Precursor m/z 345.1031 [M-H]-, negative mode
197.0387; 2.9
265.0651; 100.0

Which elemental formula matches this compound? C16H18N4O3S. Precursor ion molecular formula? C16H17N4O3S-. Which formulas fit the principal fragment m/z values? 265.0651 C12H13N2O3S-. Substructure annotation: amide, sulfonamide, benzene ring, pyrazole. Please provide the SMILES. O=C(C1CC1)N1CCc2ccc(S(=O)(=O)NCc3ccn[nH]3)cc21. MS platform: Orbitrap ID-X. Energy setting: NCE 30.
